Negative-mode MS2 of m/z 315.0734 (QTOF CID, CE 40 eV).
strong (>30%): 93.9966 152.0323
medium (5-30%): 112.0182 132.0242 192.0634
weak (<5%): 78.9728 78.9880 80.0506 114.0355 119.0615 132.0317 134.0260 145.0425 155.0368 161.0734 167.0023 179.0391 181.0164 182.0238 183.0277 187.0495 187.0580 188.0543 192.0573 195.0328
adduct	[M-H]-
formula	C12H14F2N4O2S
smiles	CC(C)(NS(C)(=O)=O)c1cn(-c2cccc(F)c2F)nn1
